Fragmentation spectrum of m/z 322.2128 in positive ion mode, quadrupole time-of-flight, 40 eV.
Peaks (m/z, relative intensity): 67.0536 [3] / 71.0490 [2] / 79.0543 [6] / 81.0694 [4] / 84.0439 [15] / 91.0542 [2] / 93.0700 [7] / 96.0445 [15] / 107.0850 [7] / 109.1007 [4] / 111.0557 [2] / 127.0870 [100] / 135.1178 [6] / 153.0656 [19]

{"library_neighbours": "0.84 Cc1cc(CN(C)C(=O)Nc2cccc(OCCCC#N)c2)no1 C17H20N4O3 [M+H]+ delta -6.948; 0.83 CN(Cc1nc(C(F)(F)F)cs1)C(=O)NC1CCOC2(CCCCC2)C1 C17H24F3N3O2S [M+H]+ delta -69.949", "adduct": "[M+H]+", "neutral_mass": "321.2052", "formula": "C17H27N3O3", "smiles": "Cc1cc(CN(C)C(=O)NC2CCOC3(CCCCC3)C2)no1"}
